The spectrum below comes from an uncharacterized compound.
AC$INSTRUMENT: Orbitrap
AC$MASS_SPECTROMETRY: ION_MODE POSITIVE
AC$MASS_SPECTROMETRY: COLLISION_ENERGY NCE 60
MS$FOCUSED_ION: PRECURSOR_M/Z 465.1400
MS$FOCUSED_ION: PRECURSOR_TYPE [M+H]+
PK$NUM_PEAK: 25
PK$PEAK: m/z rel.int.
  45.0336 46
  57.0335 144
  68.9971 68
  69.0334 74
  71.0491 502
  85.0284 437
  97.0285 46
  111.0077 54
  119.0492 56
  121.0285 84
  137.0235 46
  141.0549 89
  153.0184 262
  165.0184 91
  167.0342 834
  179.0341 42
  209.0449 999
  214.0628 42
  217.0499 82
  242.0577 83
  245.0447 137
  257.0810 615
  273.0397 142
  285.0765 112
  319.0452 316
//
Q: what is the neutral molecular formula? C22H24O11
Annotation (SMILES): OC1C(CO)OC(OC2C=CC(O)(c3cc(=O)c4c(O)cc(OC)cc4o3)C=C2)C(O)C1O
